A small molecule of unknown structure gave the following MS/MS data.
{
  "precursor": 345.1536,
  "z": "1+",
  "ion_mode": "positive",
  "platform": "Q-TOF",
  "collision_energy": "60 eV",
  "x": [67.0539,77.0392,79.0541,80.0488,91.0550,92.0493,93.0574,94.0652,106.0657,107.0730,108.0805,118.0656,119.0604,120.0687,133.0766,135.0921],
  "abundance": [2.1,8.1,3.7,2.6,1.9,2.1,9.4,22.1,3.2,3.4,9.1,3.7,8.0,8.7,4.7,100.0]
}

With [M+H]+ as the ion type, we get M = 345.1536 - 1.0073 = 344.1463.
Accurate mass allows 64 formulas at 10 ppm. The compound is C15H19F3N4O2 (+0.9 ppm, 7 rings plus double bonds).
The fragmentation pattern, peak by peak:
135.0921 C8H11N2+, loss of C7H9F3N2O2
120.0687 C7H8N2+, loss of C8H12F3N2O2
119.0604 C7H7N2+, loss of C8H13F3N2O2
108.0805 C7H10N+, loss of C8H10F3N3O2
94.0652 C6H8N+, loss of C9H12F3N3O2
The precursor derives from N-(1-methyl-4,5,6,7-tetrahydro-1H-indazol-4-yl)-5-oxo-1-(2,2,2-trifluoroethyl)pyrrolidine-3-carboxamide (C15H19F3N4O2), SMILES Cn1ncc2c1CCCC2NC(=O)C1CC(=O)N(CC(F)(F)F)C1.
